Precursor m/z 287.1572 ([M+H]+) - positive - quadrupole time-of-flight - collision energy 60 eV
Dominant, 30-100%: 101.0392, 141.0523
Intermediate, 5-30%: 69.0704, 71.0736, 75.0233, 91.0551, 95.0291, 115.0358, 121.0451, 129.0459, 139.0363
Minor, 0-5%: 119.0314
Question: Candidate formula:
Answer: C14H20F2N2O2
Question: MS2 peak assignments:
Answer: 141.0523 C8H7F2+, 139.0363 C8H5F2+, 121.0451 C8H6F+, 115.0358 C6H5F2+, 95.0291 C6H4F+, 75.0233 C6H3+, 71.0736 C4H9N+, 69.0704 C5H9+
Question: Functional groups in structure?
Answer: alcohol, urea, benzene ring, aryl fluoride
Question: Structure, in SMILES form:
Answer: CC(C)C(CO)NC(=O)NCCc1cccc(F)c1F
